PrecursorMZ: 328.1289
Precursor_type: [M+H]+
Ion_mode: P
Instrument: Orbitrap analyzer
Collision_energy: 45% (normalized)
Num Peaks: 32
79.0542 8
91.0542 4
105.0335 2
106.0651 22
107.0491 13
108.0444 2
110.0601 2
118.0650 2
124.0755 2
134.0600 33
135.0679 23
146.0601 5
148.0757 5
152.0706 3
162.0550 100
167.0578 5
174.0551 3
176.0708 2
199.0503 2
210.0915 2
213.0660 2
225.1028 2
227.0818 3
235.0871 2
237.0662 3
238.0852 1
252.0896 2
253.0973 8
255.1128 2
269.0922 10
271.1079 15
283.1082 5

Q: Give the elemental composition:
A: C17H17N3O4
Q: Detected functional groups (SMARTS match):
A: amide, benzene ring, pyridine
Q: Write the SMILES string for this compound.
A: c1(OCC(N)=O)ccc(NC(=O)c2cc(C3CC3)[nH]c(=O)c2)cc1
